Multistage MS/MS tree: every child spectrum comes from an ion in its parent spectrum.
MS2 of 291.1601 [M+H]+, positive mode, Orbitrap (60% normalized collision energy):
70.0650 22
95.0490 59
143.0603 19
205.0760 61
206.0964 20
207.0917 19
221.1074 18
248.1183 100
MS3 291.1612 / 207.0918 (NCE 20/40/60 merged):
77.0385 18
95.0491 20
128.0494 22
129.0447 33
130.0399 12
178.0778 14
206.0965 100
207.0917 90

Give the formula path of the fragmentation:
C18H19N4+, minus C4H8N2 gives C14H11N2+
Which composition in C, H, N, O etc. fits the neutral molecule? C18H18N4
Q: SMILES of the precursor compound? c1ccc(-c2nc(N3CCNCC3)nc3ccccc23)cc1
Title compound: 4-phenyl-2-(piperazin-1-yl)quinazoline
